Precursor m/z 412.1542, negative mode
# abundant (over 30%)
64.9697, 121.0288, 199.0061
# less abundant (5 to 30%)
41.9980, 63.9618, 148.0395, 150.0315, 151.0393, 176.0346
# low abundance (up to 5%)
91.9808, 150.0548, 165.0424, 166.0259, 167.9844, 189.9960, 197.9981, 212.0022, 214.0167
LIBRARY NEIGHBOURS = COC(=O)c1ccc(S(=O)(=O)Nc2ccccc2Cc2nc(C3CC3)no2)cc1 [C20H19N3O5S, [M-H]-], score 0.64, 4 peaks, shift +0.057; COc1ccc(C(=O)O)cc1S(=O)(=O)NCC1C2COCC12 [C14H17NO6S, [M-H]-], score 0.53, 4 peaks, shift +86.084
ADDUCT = [M-H]-
FORMULA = C18H27N3O6S
FRAGMENTS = 199.0061 C8H7O4S-; 151.0393 C8H7O3-; 121.0288 C7H5O2-; 64.9697 HO2S-; 63.9618 O2S-
GROUPS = ester; methoxy; sulfonamide; urea; benzene ring; piperidine
SMILES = O=C(OC)c1ccc(OC)c(S(=O)(=O)NCC2CCN(C(=O)N(C)C)CC2)c1
INSTRUMENT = Orbitrap ID-X
COLLISION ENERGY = 60% (normalized)
